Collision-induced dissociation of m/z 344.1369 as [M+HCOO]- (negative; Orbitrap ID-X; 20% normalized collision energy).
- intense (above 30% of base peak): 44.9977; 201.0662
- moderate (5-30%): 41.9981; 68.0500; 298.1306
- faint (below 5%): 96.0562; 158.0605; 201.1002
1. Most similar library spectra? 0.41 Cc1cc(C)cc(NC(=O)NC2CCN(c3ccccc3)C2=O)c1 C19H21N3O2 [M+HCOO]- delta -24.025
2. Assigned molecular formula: C15H17N5O2
3. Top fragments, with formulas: 298.1306 C15H16N5O2-; 201.0662 C11H9N2O2-; 158.0605 C10H8NO-; 96.0562 C4H6N3-; 41.9981 CNO-
4. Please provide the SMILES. c1nnn(CC)c1C(=O)N1Cc2ccccc2CC1C(N)=O
